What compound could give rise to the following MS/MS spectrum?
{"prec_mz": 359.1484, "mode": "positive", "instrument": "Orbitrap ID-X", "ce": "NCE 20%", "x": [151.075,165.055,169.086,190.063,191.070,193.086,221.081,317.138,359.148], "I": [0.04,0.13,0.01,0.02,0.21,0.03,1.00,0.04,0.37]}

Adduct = [M+H]+
Formula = C20H22O6
Smiles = C(=CC(=O)c1ccc(OC)c(OC)c1)c1cc(OC)c(OC)c(OC)c1
Name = MD2-IN-1
